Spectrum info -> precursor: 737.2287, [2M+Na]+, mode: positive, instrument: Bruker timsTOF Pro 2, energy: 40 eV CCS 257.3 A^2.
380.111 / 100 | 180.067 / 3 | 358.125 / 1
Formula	C19H19NO6
Fragments	380.111 C19H19NNaO6+; 180.067 C9H10NO3+
Smiles	COc1cccc(C(CC(=O)O)NC(=O)C2COc3ccccc3O2)c1
